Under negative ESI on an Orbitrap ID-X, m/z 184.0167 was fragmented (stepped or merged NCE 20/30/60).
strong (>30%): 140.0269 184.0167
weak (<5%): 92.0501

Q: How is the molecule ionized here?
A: [M-H]-
Q: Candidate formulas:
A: C6H4FN3O3 (+1.7 ppm), C8H8ClNO2 (-2.1 ppm), C3H9Cl2N5 (+2.6 ppm), C4H6F3N3S (+2.8 ppm); 5 CHNOPSFCl formulas within 5 ppm
Q: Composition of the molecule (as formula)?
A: C8H8ClNO2
Q: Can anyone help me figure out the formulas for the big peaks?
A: 140.0269 C7H7ClN-
Q: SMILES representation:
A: O=C(O)CNc1ccc(Cl)cc1
